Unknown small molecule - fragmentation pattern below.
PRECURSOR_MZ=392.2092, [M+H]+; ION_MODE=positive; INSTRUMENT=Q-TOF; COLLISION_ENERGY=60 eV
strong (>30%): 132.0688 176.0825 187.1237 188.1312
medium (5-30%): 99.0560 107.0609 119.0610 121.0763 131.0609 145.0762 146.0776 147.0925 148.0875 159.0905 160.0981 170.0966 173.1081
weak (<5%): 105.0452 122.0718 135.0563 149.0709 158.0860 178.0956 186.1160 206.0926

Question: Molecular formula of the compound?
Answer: C22H25N5O2
Question: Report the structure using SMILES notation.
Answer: O=C1CN(c2ccnc(C(=O)N3CC4CCCCN4c4ccccc43)c2)CCN1
